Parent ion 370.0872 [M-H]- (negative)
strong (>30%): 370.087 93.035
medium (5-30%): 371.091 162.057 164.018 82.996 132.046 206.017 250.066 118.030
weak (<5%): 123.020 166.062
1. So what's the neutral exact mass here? 371.0940
2. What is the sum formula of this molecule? C18H17N3O4S
3. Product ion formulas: 164.018 C8H6NOS-, 162.057 C9H8NO2-, 132.046 C8H6NO-, 93.035 C6H5O-, 82.996 C4H3S-
4. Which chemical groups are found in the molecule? amide; phenol; benzene ring; thiophene
5. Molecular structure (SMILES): C(=O)(NCCNC(=O)c1ccc(O)cc1)c1nc(-c2cccs2)oc1C
6. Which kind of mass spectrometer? Bruker timsTOF Pro 2
7. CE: stepped 20/40/60 eV
8. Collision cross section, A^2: 187.7
